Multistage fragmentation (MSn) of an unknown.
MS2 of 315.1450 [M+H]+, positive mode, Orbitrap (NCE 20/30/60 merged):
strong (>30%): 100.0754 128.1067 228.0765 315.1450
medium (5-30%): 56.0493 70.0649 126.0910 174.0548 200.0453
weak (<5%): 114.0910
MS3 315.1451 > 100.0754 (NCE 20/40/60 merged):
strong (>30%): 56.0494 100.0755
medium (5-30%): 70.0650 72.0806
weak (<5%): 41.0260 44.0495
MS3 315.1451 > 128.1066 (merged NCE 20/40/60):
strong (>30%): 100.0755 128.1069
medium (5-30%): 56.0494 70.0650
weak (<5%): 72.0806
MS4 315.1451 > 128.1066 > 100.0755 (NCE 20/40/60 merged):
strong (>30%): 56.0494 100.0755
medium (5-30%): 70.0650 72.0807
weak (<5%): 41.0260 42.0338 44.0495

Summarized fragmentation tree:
C16H19N4O3+ -(C11H9N3O2)-> C5H10NO+
C16H19N4O3+ -(C9H5N3O2)-> C7H14NO+ -(C2H4)-> C5H10NO+
{"formula": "C16H18N4O3", "class": "Coumarins and derivatives", "smiles": "O=c1oc2ccccc2c2c1nnn2CCCN1CCOCC1"}
